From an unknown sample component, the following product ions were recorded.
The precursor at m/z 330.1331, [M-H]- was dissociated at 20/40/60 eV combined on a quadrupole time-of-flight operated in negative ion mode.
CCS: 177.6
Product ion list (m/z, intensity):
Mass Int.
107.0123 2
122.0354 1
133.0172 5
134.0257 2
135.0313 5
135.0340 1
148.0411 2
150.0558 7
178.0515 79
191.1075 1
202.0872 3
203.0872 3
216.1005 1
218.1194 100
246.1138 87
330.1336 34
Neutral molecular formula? C16H20F3NO3. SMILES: N(Cc1ccc(OC)c(OC2CCCC2)c1)C(=O)CC(F)(F)F.
